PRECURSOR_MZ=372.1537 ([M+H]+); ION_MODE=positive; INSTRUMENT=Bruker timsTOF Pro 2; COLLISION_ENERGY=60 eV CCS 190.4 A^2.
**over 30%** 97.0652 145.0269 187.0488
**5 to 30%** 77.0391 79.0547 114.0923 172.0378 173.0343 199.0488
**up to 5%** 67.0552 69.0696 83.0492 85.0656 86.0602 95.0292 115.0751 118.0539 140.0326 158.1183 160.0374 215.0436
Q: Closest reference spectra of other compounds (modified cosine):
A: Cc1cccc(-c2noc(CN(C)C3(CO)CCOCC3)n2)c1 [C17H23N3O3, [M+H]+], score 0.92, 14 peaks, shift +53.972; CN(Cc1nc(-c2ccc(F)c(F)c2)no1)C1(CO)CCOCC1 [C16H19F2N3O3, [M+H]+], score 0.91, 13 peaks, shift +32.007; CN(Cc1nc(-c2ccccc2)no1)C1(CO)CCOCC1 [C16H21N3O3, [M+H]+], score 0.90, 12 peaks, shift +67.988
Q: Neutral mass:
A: 371.1457
Q: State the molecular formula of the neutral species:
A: C17H20F3N3O3
Q: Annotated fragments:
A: 187.0488 C8H6F3N2+, 145.0269 C7H4F3+, 97.0652 C6H9O+
Q: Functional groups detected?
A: alcohol, tertiary amine, benzene ring, trifluoromethyl
Q: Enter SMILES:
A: CN(Cc1nc(-c2ccc(C(F)(F)F)cc2)no1)C1(CO)CCOCC1
